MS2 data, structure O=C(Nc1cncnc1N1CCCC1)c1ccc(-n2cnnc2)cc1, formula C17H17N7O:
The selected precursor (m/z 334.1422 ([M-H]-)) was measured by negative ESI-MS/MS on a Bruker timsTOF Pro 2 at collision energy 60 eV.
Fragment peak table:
Large, > 30 %: 68.025 [C2H2N3-],144.056 [C8H6N3-]
Medium, 5–30 %: 66.008 [C2N3-],92.050 [C6H6N-],259.073
Small, ≤ 5 %: 109.028,168.058 [C10H6N3-]
CCS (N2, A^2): 186.9
